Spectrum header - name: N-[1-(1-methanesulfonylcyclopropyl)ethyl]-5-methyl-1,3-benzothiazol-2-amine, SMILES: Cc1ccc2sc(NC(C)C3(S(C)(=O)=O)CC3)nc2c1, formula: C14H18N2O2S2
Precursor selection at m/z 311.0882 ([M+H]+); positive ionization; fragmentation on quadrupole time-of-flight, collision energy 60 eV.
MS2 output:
(62.9901,145) "CH3OS+";(77.0389,105) "C6H5+";(79.0542,168);(81.0005,503) "CH5O2S+";(94.0655,185);(106.0655,191);(123.0267,446);(132.0684,136);(138.0377,381);(150.0251,624) "C7H6N2S+";(163.0345,131);(165.0486,999) "C8H9N2S+"
Ion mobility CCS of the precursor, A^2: 168.9
